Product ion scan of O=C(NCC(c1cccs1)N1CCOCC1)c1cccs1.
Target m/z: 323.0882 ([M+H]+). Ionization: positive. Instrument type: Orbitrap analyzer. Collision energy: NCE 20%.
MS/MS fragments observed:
peak_mz: [323.088, 236.020, 152.016, 110.990]
rel_int: [3, 100, 7, 38]
ann: ["C15H19N2O2S2+", "C11H10NOS2+", "C7H6NOS+", "C5H3OS+"]
